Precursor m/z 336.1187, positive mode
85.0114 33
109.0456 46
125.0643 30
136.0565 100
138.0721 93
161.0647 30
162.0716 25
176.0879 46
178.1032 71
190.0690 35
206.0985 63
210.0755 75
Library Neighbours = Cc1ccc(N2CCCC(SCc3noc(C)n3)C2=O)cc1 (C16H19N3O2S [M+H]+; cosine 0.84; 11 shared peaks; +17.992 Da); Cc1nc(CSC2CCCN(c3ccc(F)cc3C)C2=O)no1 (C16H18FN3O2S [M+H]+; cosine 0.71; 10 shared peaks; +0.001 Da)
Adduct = [M+H]+
Formula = C16H18FN3O2S
Fragments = 210.0755 C11H13FNS+, 138.0721 C8H9FN+, 136.0565 C8H7FN+
Smiles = O=C1C(SCc2noc(C)n2)CCCN1c1cc(C)ccc1F
Name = 1-(2-fluoro-5-methylphenyl)-3-{[(5-methyl-1,2,4-oxadiazol-3-yl)methyl]sulfanyl}piperidin-2-one
Instrument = Bruker timsTOF Pro 2
Collision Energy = 60 eV
Ccs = 174.4
